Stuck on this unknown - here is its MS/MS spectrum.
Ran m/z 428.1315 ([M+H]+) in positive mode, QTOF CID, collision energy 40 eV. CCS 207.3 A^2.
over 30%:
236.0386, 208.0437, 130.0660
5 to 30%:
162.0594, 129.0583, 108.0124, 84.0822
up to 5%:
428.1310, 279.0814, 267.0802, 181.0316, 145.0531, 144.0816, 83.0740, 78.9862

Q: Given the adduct [M+H]+, what is the neutral mass? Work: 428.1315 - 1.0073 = 427.1242 Da.
Considering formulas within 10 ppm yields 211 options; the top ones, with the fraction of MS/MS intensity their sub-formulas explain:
C26H21NO3S 0.0 ppm, 100%
C18H22F5NO3S +0.4 ppm, 100%
C16H19F2N7O3S +1.0 ppm, 100%
C18H25N3O5S2 +1.5 ppm, 100%
On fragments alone C18H25N3O5S2 and C26H21NO3S are a draw. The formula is C18H25N3O5S2 (+1.5 ppm, RDBE 8).
Fragment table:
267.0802 C12H15N2O3S+, loss of C6H11NO2S
236.0386 C11H10NO3S+, loss of C7H16N2O2S
208.0437 C10H10NO2S+, loss of C8H16N2O3S
162.0594 C6H12NO2S+, loss of C12H14N2O3S
130.0660 C9H8N+, loss of C9H18N2O5S2
129.0583 C9H7N+, loss of C9H19N2O5S2
108.0124 C2H6NO2S+, loss of C16H20N2O3S
84.0822 C5H10N+, loss of C13H16N2O5S2; tetrahydropyridinium (piperidine type)
Structural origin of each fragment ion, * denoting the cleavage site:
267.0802 *N(C)Cc1coc(-c2ccc(S(C)(=O)=O)cc2)n1
236.0386 *Cc1coc(-c2ccc(S(C)(=O)=O)cc2)n1
162.0594 *C1CCN(S(C)(=O)=O)CC1
84.0822 *C1CCN(*)CC1
Taken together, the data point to CN(Cc1coc(-c2ccc(S(C)(=O)=O)cc2)n1)C1CCN(S(C)(=O)=O)CC1 (C18H25N3O5S2).
